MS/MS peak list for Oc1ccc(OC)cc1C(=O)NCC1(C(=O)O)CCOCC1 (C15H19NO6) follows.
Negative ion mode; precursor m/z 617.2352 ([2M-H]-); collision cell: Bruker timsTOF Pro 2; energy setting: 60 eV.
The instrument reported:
{151.028, 86} [C7H5NO3-], {158.082, 7} [C7H12NO3-], {166.051, 100} [C8H8NO3-], {308.114, 82} [C15H18NO6-]
CCS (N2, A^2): 236.9
